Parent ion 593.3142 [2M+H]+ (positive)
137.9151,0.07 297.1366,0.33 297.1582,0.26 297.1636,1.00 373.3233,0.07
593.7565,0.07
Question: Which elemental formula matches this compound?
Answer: C18H20N2O2
Question: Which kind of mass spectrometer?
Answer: Bruker timsTOF Pro 2
Question: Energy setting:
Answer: 40 eV
Question: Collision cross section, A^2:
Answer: 246.0
